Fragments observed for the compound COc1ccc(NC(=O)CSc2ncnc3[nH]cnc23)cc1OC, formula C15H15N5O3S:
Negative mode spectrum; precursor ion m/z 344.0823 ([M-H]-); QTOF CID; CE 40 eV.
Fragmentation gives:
92.0259 8
117.0208 49 C5HN4-
118.0286 3 C7H4NO-
119.0366 67 C5H3N4-
122.0247 20
132.0452 15 C8H6NO-
137.0488 6
150.0006 58
151.0083 85 C5H3N4S-
163.0083 33 C6H3N4S-
165.0245 18 C6H5N4S-
191.0036 100 C7H3N4OS-
212.0582 5
240.0532 80
255.0761 42
270.1003 11
Ion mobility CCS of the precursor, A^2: 179.5
